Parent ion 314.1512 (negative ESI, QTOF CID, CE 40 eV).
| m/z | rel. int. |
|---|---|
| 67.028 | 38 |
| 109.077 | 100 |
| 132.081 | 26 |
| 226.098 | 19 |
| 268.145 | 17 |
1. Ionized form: [M+HCOO]-
2. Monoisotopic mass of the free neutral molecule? 269.1528
3. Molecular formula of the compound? C16H19N3O
4. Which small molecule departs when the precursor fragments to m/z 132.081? C8H10N2O3
5. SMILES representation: CC(C)n1cc(C(=O)Nc2ccc3c(c2)CCC3)cn1
